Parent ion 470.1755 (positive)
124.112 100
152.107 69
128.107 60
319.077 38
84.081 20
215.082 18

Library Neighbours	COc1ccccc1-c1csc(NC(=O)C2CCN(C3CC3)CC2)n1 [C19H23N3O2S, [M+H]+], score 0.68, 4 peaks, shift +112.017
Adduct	[M+H]+
Candidate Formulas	C24H25ClFN5O2 (+0.3 ppm), C16H23F4N7O5 (-3.1 ppm), C26H24N5O2P (+3.1 ppm), C27H32ClNS2 (+3.7 ppm); 126 CHNOPSFCl formulas within 5 ppm
Formula	C24H25ClFN5O2
Fragments	319.077 C15H13ClFN4O+; 152.107 C9H14NO+; 124.112 C8H14N+; 84.081 C5H10N+
Name	Dacomitinib
Smiles	c1(F)ccc(Nc2ncnc3cc(OC)c(NC(=O)C=CCN4CCCCC4)cc23)cc1Cl
Instrument	Orbitrap ID-X
Collision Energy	NCE 45
